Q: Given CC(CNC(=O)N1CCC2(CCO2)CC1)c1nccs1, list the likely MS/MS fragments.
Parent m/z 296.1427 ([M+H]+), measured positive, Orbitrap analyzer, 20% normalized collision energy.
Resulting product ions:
169.0428 100 C7H9N2OS+
128.1066 97 C7H14NO+
296.1429 8 C14H22N3O2S+
98.0961 5 C6H12N+
110.0961 4 C7H12N+
